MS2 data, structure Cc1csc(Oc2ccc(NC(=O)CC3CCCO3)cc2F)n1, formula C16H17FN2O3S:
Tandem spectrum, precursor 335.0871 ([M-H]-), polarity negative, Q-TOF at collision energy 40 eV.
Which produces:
335.0901:7[C16H16FN2O3S-] 237.0809:14 223.0366:3[C10H8FN2OS-] 152.0148:100[C7H3FNO2-] 116.0149:3 114.0012:4[C4H4NOS-] 104.0132:2[C6H2NO-] 98.0063:11[C4H4NS-]
